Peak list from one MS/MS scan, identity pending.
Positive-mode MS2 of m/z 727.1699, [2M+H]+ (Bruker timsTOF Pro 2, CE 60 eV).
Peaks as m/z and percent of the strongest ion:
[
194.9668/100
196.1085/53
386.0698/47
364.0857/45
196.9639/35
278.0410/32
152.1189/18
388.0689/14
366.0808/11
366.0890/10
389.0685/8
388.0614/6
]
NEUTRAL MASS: 363.0808
PRECURSOR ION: C34H37Cl2N6O4S2+
FRAGMENTS: 196.1085 C9H14N3O2+; 194.9668 C9H4ClOS+; 152.1189 C8H14N3+
FORMULA: C17H18ClN3O2S
RDBE: 10
GROUPS: amide; urea; benzene ring; piperidine; thiophene; aryl chloride
SMILES: O=C(c1cc2c(Cl)cccc2s1)N1CCCC(N2CCNC2=O)C1
